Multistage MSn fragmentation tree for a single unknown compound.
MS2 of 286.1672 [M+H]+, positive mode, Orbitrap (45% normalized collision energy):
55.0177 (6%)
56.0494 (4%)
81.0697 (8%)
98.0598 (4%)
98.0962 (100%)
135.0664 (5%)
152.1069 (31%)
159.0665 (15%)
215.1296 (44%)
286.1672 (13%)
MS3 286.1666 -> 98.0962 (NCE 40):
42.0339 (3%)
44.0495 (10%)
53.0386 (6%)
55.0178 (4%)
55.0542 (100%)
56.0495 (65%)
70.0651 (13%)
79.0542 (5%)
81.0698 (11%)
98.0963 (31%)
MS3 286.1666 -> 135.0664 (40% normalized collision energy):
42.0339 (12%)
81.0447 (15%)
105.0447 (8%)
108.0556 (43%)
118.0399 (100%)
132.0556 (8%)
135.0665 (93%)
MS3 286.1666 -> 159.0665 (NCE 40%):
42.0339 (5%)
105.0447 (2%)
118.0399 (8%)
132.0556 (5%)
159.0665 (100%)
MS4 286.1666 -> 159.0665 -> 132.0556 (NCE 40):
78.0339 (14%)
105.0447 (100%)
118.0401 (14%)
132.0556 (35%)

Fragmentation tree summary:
C15H20N5O+ -(C9H8N4O)-> C6H12N+
C15H20N5O+ -(C9H13NO)-> C6H7N4+
C15H20N5O+ -(C7H13NO)-> C8H7N4+ -(CHN)-> C7H6N3+
formula: C15H19N5O
smiles: C=CC(=O)N1CC(Nc2ncnc3[nH]ccc23)CCC1C
